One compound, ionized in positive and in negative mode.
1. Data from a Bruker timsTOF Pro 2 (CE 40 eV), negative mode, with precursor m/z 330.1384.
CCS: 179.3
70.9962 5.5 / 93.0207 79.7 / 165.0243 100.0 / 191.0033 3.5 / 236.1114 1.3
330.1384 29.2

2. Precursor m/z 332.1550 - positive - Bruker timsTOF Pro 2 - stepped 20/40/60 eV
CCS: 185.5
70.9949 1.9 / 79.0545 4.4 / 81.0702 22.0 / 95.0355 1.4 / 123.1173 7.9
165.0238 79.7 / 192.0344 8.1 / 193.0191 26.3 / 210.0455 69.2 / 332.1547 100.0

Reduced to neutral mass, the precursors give 331.1457 from 330.1384 as [M-H]-; 331.1477 from 332.1550 as [M+H]+.
FORMULA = C16H21N5OS
FRAGMENTS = from the [M-H]- precursor, 191.0033 C7H3N4OS-, 165.0243 C6H5N4S-
SMILES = CC(NC(=O)Cc1csc(-c2nnc[nH]2)n1)C1CC2CCC1C2
